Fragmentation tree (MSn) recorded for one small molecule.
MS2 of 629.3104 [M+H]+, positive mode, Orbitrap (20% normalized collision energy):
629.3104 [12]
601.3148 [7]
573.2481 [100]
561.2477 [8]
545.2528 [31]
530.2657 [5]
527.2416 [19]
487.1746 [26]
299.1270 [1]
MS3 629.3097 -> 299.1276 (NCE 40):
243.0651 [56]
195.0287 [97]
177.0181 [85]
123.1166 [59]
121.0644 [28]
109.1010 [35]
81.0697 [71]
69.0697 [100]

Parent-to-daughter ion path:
C38H45O8+ -(C20H26O4)-> C18H19O4+
FORMULA	C38H44O8
CLASS	Organoheterocyclic compounds / Benzopyrans
NP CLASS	Terpenoids / Meroterpenoids
SMILES	C=C(C)C1CCC2(C)CC1c1c(O)c3c(c(CC=C(C)C)c1O2)OC12C(=CC4CC1C(C)(C)OC2(CC=C(C)C(=O)O)C4=O)C3=O
NAME	Gambogellic Acid
REPORTED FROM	Garcinia hanburyi
